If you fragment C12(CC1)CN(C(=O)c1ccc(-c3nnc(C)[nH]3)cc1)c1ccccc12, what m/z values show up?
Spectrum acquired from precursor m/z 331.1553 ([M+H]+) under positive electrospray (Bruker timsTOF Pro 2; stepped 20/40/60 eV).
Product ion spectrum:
90.0343: 9% C6H4N+, 103.0547: 3% C8H7+, 117.0451: 11%, 131.0609: 4%, 144.0812: 2% C10H10N+, 158.0715: 57% C9H8N3+, 186.0665: 100% C10H8N3O+, 331.1556: 51% C20H19N4O+
